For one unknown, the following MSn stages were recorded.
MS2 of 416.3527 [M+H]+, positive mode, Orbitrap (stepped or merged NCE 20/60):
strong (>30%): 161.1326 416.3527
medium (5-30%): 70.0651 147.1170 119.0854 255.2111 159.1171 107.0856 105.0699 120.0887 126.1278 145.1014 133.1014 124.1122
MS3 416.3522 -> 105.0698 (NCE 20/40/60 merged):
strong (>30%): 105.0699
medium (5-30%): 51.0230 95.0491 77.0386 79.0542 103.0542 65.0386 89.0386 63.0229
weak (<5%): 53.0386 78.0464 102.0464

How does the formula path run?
C27H46NO2+ -(C19H37NO2)-> C8H9+
formula	C27H45NO2
name	Tomatidine
smiles	CC1CCC2(NC1)OC1CC3C4CCC5CC(O)CCC5(C)C4CCC3(C)C1C2C
